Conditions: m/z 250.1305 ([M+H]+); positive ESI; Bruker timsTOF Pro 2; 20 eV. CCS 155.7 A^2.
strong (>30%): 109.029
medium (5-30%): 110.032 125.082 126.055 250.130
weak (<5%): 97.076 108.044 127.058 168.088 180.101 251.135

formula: C11H15N5O2
smiles: CCCC(NC(=O)c1occc1C)c1nnn[nH]1
